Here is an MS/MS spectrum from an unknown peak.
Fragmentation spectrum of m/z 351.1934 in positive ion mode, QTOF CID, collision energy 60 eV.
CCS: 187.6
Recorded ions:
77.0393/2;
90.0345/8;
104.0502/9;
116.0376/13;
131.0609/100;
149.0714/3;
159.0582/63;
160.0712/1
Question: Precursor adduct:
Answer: [M+H]+
Question: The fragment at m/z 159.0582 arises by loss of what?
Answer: C10H16N4
Question: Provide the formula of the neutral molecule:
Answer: C19H22N6O
Question: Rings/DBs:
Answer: 12
Question: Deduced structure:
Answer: Cn1cnc2cc(C(=O)N3CCCC(c4n[nH]c(C5CC5)n4)C3)ccc21
